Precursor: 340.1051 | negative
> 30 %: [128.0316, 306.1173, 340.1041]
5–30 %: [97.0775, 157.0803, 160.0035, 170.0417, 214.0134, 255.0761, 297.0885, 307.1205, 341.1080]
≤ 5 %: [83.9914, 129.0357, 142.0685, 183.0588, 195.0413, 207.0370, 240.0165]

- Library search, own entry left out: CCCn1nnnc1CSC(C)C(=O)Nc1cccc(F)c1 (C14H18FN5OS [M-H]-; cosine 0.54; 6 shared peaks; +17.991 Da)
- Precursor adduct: [M-H]-
- Monoisotopic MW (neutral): 341.1122
- Formulas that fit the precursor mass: C14H17F2N5OS (+0.6 ppm), C10H16N9O3P (+2.9 ppm), C11H21F2N5OS2 (-9.3 ppm); 61 CHNOPSFCl formulas within 10 ppm
- Molecular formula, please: C14H17F2N5OS
- Fragment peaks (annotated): 128.0316 C6H4F2N-
- Deduced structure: C(SCc1nnnn1CCCC)C(=O)Nc1ccc(F)c(F)c1
- Instrument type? Bruker timsTOF Pro 2
- CE: 20 eV
- Collision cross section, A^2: 171.0
